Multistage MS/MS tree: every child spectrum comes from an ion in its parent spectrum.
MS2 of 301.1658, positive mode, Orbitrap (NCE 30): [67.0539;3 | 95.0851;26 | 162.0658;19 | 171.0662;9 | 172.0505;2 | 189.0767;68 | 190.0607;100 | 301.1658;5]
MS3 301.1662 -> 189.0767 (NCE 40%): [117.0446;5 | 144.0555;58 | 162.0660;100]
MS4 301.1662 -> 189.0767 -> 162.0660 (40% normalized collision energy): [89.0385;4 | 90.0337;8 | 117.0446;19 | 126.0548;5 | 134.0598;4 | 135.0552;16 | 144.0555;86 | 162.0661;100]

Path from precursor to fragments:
C16H21N4O2+ -(C7H12O)-> C9H9N4O+ -(CHN)-> C8H8N3O+
Which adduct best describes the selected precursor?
[M+H]+
Which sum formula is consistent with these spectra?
C16H20N4O2
Structure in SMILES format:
O=C(NC1CCC(CO)CC1)c1ccc(-c2cn[nH]c2)cn1
